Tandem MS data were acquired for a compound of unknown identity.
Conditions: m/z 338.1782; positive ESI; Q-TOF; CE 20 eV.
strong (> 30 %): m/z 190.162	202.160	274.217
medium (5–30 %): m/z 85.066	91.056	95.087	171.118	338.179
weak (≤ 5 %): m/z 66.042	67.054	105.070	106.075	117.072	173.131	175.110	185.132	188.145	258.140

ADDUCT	[M+H]+
FORMULA	C18H27NO3S
SMILES	O=S(=O)(NCC1CCC(c2ccccc2)CC1)C1CCOCC1
NAME	N-[(4-phenylcyclohexyl)methyl]oxane-4-sulfonamide
